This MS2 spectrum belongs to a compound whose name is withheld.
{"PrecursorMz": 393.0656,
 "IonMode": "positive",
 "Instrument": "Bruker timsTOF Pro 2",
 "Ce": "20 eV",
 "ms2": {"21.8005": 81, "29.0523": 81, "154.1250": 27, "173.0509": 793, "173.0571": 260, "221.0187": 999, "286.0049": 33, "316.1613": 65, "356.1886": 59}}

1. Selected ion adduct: [M+H]+
2. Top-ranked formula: C16H16ClF3N2O2S
3. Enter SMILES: CC(NCc1ccc(S(N)(=O)=O)c(Cl)c1)c1cccc(C(F)(F)F)c1
